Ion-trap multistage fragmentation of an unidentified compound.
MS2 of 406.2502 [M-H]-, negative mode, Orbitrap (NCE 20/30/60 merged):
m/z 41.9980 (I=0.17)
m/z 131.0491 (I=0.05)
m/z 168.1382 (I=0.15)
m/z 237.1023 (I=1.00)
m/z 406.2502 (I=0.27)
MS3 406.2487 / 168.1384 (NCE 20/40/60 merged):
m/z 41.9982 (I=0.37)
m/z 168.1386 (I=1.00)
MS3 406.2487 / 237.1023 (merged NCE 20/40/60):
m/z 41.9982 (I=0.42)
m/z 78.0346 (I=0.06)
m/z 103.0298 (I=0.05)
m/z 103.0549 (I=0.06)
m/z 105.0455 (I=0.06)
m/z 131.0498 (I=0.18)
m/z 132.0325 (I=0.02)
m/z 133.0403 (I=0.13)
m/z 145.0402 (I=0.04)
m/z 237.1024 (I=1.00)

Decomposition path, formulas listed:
C25H32N3O2-, minus C15H14N2O gives C10H18NO-
C25H32N3O2-, minus C10H19NO gives C15H13N2O-
{"formula": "C25H33N3O2", "class": "Organic acids and derivatives / Carboxylic acids and derivatives", "smiles": "CC(C)C1CCC(C(=O)NC(Cc2ccccc2)C(=O)NCc2cccnc2)CC1"}
